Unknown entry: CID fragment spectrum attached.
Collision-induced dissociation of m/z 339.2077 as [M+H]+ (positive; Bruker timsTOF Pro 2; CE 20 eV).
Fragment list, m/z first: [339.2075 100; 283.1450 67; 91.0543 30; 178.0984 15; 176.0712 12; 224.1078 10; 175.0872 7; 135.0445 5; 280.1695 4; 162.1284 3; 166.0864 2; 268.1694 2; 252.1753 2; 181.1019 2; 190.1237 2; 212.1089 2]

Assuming [M+H]+, what neutral mass results? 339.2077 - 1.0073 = 338.2004 Da.
How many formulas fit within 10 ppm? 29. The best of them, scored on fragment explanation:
C14H26N8S +0.9 ppm, 61%
C13H28ClFN6O +2.1 ppm, 60%
C21H26N2O2 +2.9 ppm, 88%
C16H27ClN6 +5.5 ppm, 84%
C16H27ClN6 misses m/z 252.1753; C21H26N2O2 gets it as C18H22N+.
Given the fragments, C21H26N2O2 is the most plausible formula (+2.9 ppm; RDBE 10).
Formulas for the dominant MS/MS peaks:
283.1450 C17H19N2O2+, loss of C4H8
280.1695 C19H22NO+, loss of C2H5NO
224.1078 C15H14NO+, loss of C6H13NO
176.0712 C10H10NO2+, loss of C11H17N
175.0872 C10H11N2O+, loss of C11H16O
91.0543 C7H7+, loss of C14H20N2O2; benzyl/tropylium
Suggested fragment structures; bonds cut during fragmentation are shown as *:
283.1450 *N(Cc1ccccc1)C(=O)c1ccc(CNC(C)=O)cc1
280.1695 *Cc1ccc(C(=O)N(Cc2ccccc2)C(C)CC)cc1
224.1078 *Cc1ccc(C(=O)N(*)Cc2ccccc2)cc1
176.0712 *C(=O)c1ccc(CNC(C)=O)cc1
We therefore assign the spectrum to CC(CC)N(Cc1ccccc1)C(=O)c1ccc(CNC(C)=O)cc1, a compound of formula C21H26N2O2.
Stereochemistry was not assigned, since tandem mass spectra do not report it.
